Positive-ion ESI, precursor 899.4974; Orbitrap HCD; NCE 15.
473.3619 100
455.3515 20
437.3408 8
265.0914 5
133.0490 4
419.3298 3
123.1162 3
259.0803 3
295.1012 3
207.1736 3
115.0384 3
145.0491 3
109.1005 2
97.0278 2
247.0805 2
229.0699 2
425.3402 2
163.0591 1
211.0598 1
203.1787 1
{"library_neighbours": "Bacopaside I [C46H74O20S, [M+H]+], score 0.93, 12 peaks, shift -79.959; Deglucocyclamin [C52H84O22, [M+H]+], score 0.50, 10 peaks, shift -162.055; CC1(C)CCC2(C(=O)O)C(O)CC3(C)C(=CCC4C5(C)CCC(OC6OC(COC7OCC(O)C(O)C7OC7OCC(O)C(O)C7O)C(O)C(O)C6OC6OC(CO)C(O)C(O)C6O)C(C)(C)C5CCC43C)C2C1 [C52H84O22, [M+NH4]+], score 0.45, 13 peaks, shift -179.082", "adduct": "[M+H]+", "neutral_mass": "898.4926", "formula": "C46H74O17", "precursor_ion": "C46H75O17+", "fragments": "473.3619 C30H49O4+; 455.3515 C30H47O3+; 437.3408 C30H45O2+; 419.3298 C30H43O+; 133.0490 C5H9O4+", "smiles": "CC(C)=CC1COC23CC4(CO2)C(CCC2C5(C)CCC(OC6OCC(O)C(OC7OC(CO)C(O)C(O)C7O)C6OC6OC(CO)C(O)C6O)C(C)(C)C5CCC24C)C3C1(C)O", "name": "Bacopasaponin C", "main_genus": "Bacopa"}
